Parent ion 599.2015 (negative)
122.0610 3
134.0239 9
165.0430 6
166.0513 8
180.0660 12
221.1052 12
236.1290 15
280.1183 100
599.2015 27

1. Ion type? [2M-H]-
2. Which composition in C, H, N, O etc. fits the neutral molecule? C15H16N4OS
3. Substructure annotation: amide, benzene ring, pyrazole, thiazole
4. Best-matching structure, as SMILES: Cc1cnc(C(C)(C)NC(=O)c2cccc3cn[nH]c23)s1
5. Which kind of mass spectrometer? Bruker timsTOF Pro 2
6. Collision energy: 20/40/60 eV combined
7. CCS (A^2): 249.2
